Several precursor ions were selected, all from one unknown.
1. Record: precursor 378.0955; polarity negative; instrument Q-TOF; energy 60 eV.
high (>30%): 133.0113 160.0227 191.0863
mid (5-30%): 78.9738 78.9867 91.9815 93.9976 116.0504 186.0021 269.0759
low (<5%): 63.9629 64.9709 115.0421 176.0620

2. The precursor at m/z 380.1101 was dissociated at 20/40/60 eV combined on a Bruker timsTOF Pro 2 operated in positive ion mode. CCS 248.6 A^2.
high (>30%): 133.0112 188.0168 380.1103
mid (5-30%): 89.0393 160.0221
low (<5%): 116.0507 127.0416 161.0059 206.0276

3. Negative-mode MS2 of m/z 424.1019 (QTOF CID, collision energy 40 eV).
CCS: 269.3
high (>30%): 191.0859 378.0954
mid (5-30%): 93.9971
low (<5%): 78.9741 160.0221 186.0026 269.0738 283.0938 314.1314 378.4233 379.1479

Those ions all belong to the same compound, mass 379.1028 from 378.0955 as [M-H]-; 379.1028 from 380.1101 as [M+H]+; 379.1037 from 424.1019 as [M+HCOO]-.
Formula: C17H21N3O3S2
Fragments: from the [M+H]+ precursor, 188.0168 C10H6NOS+, 160.0221 C9H6NS+
Smiles: CS(=O)(=O)NCC1CCCN(C(=O)c2ncsc2-c2ccccc2)C1
